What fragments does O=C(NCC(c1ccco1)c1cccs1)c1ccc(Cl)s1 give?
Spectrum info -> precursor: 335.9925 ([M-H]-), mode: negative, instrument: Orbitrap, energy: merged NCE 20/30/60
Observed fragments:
mz,intensity,formula
163.0214,100,C9H7OS-
116.9564,51,C4H2ClS-
135.0266,29,C8H7S-
41.9980,22,CNO-
80.9798,20,C4HS-
159.9621,17,C5H3ClNOS-
335.9916,7,C15H11ClNO2S2-
106.9954,6,C6H3S-
56.9798,6,
133.0110,4,C8H5S-
82.9955,3,C4H3S-
